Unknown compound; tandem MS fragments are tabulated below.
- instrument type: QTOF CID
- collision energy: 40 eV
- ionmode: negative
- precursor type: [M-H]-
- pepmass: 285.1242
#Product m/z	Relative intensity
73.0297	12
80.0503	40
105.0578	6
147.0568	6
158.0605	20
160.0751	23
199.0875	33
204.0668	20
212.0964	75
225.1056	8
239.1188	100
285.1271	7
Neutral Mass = 286.1317
Precursor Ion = C16H17N2O3-
Fragments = 239.1188 C15H15N2O-, 212.0964 C13H12N2O-, 199.0875 C12H11N2O-, 158.0605 C10H8NO-, 80.0503 C5H6N-
Neutral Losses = CH2O2 (formic acid (or H2O + CO)) to 239.1188
Formula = C16H18N2O3
Rdbe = 9
Groups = carboxylic acid, amide, benzene ring
Smiles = CC(Cc1ccc(NC(=O)c2cccn2C)cc1)C(=O)O
